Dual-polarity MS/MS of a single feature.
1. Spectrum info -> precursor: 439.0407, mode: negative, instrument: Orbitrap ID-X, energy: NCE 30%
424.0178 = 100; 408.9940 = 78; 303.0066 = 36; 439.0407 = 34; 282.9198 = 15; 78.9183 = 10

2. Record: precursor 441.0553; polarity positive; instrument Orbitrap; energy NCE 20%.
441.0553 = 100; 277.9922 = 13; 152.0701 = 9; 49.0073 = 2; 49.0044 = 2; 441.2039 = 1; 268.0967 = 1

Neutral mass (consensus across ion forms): 440.0480 from 439.0407 as [M-H]-; 440.0480 from 441.0553 as [M+H]+
Question: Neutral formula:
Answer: C20H17BrN4O3
Question: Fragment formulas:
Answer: from the [M+H]+ precursor, 152.0701 C8H10NO2+
Question: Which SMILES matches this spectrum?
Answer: COc1ccc(Nc2c(-c3ccccc3O)nc3cnc(Br)cn23)cc1OC
